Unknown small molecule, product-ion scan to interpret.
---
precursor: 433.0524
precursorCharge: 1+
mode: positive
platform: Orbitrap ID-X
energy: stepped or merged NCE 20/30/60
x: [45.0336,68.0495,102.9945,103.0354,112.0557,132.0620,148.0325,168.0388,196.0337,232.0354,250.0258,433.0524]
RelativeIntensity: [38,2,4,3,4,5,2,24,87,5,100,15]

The [M+H]+ assignment implies a neutral mass of 433.0524 - 1.0073 = 432.0451 Da.
Mass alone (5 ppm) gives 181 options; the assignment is C14H14ClF5N4O2S, error +1.2 ppm, RDBE 7.
Major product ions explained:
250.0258 C8H7F3N3OS+, loss of C6H8ClF2NO
196.0337 C7H9ClF2NO+, loss of C7H6F3N3OS
168.0388 C6H9ClF2N+, loss of C8H6F3N3O2S
132.0620 C6H8F2N+, loss of C8H7ClF3N3O2S
45.0336 C2H5O+, loss of C12H10ClF5N4OS
Likely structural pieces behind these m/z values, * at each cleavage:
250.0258 *Cc1c(C(F)(F)F)nc2sc(COC)nn12
196.0337 *CN1CC(CC(F)(F)Cl)CC1=O
Output: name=Padsevonil; formula=C14H14ClF5N4O2S; smiles=COCc1nn2c(CN3CC(CC(F)(F)Cl)CC3=O)c(C(F)(F)F)nc2s1
